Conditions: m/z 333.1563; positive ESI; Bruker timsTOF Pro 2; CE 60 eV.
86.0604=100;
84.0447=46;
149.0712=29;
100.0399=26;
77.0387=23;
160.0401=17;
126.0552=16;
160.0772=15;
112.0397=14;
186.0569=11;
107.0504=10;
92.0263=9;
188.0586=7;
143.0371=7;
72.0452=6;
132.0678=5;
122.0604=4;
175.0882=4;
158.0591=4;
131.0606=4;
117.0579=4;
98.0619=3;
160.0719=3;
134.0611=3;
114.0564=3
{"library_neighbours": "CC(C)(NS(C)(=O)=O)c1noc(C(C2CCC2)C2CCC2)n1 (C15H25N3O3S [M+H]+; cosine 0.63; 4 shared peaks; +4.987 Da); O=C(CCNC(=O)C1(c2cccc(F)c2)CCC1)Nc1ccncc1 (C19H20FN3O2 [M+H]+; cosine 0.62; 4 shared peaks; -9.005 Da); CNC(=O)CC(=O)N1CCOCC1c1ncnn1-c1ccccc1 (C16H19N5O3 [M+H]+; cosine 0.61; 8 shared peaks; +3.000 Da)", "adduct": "[M+H]+", "candidate_formulas": "C9H26ClN6O3P (-0.7 ppm), C11H23F3N4O2S (-1.1 ppm), C16H20N4O4 (+1.7 ppm), C12H25FO9 (+2.3 ppm); 49 CHNOPSFCl formulas within 10 ppm", "formula": "C16H20N4O4", "fragments": "149.0712 C8H9N2O+; 86.0604 C4H8NO+; 84.0447 C4H6NO+", "diagnostic_ions": "77.0387 = phenyl", "groups": "amide, methoxy, benzene ring", "smiles": "CNC(=O)CCNC(=O)CCc1nc(-c2ccc(OC)cc2)no1", "name": "3-{3-[3-(4-methoxyphenyl)-1,2,4-oxadiazol-5-yl]propanamido}-N-methylpropanamide"}
